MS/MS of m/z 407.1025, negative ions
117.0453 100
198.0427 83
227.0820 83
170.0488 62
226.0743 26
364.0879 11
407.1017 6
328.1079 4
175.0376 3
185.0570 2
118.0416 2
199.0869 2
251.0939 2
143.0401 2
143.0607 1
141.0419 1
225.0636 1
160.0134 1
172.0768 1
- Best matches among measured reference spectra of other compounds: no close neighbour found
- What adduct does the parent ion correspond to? [M-H]-
- Deduce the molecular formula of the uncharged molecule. C20H17ClN6O2
- Structure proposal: CCc1onc(-c2ccccc2Cl)c1C(=O)NCc1nnnn1-c1ccccc1
- MS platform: Bruker timsTOF Pro 2
- Which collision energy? 20 eV
- CCS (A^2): 196.5
